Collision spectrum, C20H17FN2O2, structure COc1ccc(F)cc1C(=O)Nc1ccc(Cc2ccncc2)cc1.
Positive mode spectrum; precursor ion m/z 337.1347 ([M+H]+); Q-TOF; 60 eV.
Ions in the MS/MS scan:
95.0294 16 C6H4F+
110.0166 14 C6H3FO+
153.0352 16 C8H6FO2+
156.0811 15
169.0893 32
183.0924 28
184.0997 28 C12H12N2+
211.0873 100
CCS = 193.6
